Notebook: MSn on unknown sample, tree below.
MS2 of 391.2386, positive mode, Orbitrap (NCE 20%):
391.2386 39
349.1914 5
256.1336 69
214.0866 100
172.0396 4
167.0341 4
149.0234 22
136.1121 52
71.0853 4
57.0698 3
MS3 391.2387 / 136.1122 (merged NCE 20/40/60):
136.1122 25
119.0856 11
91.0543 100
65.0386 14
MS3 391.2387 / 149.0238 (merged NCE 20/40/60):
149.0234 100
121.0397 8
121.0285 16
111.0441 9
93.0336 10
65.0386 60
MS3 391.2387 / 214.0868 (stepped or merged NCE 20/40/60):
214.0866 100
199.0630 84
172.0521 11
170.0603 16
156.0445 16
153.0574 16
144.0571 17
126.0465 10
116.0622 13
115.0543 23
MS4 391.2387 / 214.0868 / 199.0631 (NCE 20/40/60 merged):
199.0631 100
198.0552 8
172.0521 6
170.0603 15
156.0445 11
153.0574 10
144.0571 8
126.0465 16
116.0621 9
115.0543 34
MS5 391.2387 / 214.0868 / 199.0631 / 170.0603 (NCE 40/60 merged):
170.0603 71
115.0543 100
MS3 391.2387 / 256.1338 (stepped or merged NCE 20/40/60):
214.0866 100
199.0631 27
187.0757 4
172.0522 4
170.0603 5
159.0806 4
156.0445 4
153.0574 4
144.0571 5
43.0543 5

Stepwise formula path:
C25H31N2O2+, minus C16H17NO2 gives C9H14N+
C25H31N2O2+, minus C12H19N gives C13H12NO2+, minus CH3 gives C12H9NO2+, minus CHO gives C11H8NO+
C25H31N2O2+, minus C9H13N gives C16H18NO2+
Ionization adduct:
[M+H]+
Molecular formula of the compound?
C25H30N2O2
Any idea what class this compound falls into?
Phenylpropanoids and polyketides > Cinnamic acids and derivatives > Hydroxycinnamic acids and derivatives
Structure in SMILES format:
CC(C)c1cc(C=C(C#N)C(=O)NCCCc2ccccc2)cc(C(C)C)c1O
